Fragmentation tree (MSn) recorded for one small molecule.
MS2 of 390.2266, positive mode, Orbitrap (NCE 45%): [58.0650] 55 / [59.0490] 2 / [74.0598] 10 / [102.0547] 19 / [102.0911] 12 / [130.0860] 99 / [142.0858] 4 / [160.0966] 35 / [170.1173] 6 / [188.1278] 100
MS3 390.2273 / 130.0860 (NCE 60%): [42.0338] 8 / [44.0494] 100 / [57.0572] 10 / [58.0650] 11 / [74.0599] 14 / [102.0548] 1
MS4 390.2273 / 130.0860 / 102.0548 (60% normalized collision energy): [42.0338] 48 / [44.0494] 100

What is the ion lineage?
C22H32NO5+, minus C16H20O3 gives C6H12NO2+, minus C2H4 gives C4H8NO2+
Precursor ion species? [M]+
Candidate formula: C22H32NO5+
Tentative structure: CCOC(=O)C[N+]1(C)CCC(OC(=O)C(O)(c2ccccc2)C2CCCC2)C1
Name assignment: Sofpironium
